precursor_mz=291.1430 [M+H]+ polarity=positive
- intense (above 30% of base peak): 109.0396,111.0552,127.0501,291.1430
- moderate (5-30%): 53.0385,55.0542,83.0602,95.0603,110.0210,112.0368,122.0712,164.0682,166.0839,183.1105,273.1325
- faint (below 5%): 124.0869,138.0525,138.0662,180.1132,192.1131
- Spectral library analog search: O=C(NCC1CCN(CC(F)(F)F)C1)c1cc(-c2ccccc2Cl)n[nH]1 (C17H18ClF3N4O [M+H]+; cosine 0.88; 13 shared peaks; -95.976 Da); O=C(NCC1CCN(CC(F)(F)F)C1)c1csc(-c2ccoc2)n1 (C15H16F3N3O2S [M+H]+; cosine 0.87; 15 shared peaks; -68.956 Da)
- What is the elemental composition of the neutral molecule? C12H17F3N4O
- What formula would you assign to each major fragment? 273.1325 C12H16F3N4+; 183.1105 C7H14F3N2+; 166.0839 C7H11F3N+; 164.0682 C7H9F3N+; 122.0712 C6H8N3+; 111.0552 C5H7N2O+; 109.0396 C5H5N2O+; 95.0603 C5H7N2+
- What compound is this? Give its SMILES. Cc1cc(C(=O)NCC2CCN(CC(F)(F)F)C2)n[nH]1
- Can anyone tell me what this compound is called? 3-methyl-N-{[1-(2,2,2-trifluoroethyl)pyrrolidin-3-yl]methyl}-1H-pyrazole-5-carboxamide
- Instrument: Orbitrap ID-X
- Collision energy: merged NCE 20/30/60
